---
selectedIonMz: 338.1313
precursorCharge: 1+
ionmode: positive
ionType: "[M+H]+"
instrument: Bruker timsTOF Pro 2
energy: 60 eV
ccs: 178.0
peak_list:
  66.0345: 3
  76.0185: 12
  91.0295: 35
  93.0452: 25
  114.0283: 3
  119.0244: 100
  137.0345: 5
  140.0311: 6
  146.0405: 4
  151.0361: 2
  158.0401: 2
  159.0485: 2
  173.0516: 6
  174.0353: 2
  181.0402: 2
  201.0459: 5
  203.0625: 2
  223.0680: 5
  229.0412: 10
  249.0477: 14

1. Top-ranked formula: C16H17F2N3O3
2. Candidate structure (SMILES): CC(CO)N(C)C(=O)Nc1ccnc(Oc2ccc(F)cc2F)c1
